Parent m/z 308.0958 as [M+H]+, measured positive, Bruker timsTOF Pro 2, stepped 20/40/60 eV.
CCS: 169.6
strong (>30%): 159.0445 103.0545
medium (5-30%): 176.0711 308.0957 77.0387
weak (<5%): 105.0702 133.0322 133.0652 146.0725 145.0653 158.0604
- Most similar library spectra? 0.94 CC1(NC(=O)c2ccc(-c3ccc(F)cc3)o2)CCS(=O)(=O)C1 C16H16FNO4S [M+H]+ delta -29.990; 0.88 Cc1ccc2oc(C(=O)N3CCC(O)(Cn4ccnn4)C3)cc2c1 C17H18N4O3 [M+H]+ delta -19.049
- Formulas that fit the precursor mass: C13H11F2N5O2 (+1.4 ppm), C15H17NO4S (+2.3 ppm), C16H10FN5O (+5.2 ppm), C13H20ClFNO2P (-6.2 ppm), C12H21NO4S2 (-8.7 ppm); 47 CHNOPSFCl formulas within 10 ppm
- Formula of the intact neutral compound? C15H17NO4S
- Identity: 7-methyl-N-(3-methyl-1,1-dioxo-1lambda6-thiolan-3-yl)-1-benzofuran-2-carboxamide
- Can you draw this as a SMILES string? Cc1cccc2cc(C(=O)NC3(C)CCS(=O)(=O)C3)oc12
